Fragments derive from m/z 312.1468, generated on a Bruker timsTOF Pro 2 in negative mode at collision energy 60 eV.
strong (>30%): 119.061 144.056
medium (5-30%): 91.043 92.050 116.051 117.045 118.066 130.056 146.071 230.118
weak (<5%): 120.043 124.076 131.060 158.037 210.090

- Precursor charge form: [M-H]-
- Neutral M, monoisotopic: 313.1539
- Neutral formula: C16H19N5O2
- Best-matching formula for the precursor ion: C16H18N5O2-
- Annotate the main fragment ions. 144.056 C8H6N3-; 118.066 C8H8N-; 92.050 C6H6N-
- Double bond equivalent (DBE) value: 10
- Proposed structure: O=C(Nc1ccc(Cc2nnn[nH]2)cc1)C1CC12CCOCC2
